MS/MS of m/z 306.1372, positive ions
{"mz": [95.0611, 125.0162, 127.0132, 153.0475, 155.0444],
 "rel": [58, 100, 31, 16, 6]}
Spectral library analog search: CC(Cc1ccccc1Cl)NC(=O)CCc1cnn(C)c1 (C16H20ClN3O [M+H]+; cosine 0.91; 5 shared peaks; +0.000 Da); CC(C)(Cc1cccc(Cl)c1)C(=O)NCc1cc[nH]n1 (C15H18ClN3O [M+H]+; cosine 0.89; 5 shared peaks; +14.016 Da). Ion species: [M+H]+. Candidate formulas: C16H20ClN3O (+1.4 ppm), C8H18F3N5O4 (-3.8 ppm), C17H23NS2 (+9.0 ppm); 31 CHNOPSFCl formulas within 10 ppm. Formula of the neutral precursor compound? C16H20ClN3O. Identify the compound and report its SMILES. CN(Cc1nccn1C)C(=O)C(C)(C)c1ccccc1Cl. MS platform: Bruker timsTOF Pro 2. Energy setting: 40 eV. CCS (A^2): 166.0.
